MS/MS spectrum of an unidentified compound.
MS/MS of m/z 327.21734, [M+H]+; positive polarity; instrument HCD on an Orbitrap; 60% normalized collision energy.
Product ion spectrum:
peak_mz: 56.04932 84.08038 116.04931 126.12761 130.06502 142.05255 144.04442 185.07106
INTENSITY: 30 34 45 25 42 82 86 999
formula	C19H26N4O
smiles	CC(C)N1CCC(NC(=O)c2cn(C)nc2-c2ccccc2)CC1
